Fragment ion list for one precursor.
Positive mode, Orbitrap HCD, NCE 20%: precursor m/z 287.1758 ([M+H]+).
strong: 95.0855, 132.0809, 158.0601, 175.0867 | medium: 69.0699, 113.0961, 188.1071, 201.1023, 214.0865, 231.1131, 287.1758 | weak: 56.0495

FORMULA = C17H22N2O2
GROUPS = amide, benzene ring, indole
NAME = N-(2,2-dimethyltetrahydro-2H-pyran-4-yl)-1-methyl-1H-indole-2-carboxamide
SMILES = Cn1c(C(=O)NC2CCOC(C)(C)C2)cc2ccccc21
